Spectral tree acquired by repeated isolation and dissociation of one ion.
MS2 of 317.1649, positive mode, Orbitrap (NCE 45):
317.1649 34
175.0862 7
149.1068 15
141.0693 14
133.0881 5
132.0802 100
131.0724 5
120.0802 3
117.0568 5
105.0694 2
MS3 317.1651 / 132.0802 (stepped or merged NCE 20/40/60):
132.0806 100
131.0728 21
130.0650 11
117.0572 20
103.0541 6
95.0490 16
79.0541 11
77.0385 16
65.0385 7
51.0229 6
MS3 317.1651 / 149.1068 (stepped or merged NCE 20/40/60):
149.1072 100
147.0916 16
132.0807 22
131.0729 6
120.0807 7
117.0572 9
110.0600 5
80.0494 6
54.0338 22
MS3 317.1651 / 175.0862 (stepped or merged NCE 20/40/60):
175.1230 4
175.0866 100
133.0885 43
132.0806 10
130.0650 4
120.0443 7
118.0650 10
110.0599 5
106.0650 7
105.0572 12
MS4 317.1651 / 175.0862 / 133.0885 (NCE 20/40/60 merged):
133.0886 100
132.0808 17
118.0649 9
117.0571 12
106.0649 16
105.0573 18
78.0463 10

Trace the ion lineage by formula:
C21H21N2O+, minus C12H11NO gives C9H10N+
C21H21N2O+, minus C12H8O gives C9H13N2+
C21H21N2O+, minus C11H10 gives C10H11N2O+, minus CNO gives C9H11N+
adduct	[M+H]+
formula	C21H20N2O
smiles	O=C(Cc1cccc2ccccc12)NCc1ccc(C2CC2)nc1
